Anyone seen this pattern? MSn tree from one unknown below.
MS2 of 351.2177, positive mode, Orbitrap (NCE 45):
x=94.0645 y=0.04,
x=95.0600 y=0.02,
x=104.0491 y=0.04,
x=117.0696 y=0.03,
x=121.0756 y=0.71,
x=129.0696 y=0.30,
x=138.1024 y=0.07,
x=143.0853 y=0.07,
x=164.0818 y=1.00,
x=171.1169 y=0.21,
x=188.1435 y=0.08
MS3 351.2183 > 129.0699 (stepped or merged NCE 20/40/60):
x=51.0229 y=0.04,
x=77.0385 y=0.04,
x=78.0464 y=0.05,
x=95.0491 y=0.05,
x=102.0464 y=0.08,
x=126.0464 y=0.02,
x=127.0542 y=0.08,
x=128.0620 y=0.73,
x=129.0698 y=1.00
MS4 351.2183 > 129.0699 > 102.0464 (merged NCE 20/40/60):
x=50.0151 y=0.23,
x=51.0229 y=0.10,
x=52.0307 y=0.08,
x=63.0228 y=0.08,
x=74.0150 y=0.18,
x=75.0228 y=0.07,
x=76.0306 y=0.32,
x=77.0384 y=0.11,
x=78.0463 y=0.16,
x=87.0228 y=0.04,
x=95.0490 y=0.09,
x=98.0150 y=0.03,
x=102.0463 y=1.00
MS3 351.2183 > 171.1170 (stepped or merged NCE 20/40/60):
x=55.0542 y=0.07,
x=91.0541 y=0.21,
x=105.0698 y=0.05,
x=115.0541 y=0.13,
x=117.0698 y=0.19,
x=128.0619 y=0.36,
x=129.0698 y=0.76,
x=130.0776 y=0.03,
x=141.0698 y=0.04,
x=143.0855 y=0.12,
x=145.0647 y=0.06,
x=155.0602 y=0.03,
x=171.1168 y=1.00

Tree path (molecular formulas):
C21H27N4O+ -(C11H18N4O)-> C10H9+ -(C2H3)-> C8H6+
C21H27N4O+ -(C8H12N4O)-> C13H15+
adduct: [M+H]+
formula: C21H26N4O
smiles: O=C(NC1CCc2nc[nH]c2C1)NC1C2CCC1Cc1ccccc1C2
